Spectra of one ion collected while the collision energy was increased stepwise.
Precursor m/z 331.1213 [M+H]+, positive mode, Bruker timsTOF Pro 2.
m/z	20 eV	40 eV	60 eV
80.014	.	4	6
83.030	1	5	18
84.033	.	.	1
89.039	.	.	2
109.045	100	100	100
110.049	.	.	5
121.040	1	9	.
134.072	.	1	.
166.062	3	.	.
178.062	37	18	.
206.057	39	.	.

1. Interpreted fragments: 206.057 C9H8N3O3+, 109.045 C7H6F+
2. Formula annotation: C16H15FN4O3
3. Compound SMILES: c1(=O)n(C)c(C)c(C#N)c(=O)n1CC(=O)NCc1ccc(F)cc1
